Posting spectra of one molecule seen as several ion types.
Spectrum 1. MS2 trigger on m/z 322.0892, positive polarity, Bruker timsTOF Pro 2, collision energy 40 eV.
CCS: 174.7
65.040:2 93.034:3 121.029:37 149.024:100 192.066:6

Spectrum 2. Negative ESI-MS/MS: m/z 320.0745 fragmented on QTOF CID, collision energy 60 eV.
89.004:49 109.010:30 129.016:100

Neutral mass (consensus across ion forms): 321.0819 from 322.0892 as [M+H]+, 321.0818 from 320.0745 as [M-H]-
1. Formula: C16H13F2NO4
2. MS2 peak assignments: from the [M-H]- precursor, 129.016 C6H3F2O-; 109.010 C6H2FO-; 89.004 C6HO-
3. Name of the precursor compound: 3-{[2-(2,4-difluorophenoxy)ethyl]carbamoyl}benzoic acid
4. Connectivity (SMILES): c1c(C(=O)O)cccc1C(=O)NCCOc1ccc(F)cc1F
